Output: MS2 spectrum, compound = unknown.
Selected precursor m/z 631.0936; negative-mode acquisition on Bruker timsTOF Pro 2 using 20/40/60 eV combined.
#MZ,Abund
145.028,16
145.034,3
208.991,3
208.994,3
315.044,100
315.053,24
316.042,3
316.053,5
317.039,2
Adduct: [2M-H]-
Precursor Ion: C30H23N4O8S2-
Fragments: 208.991 C9H5O4S-
Formula: C15H12N2O4S
Groups: sulfonamide; benzene ring; pyridine
Smiles: O=c1ccc2cc(S(=O)(=O)NCc3cccnc3)ccc2o1
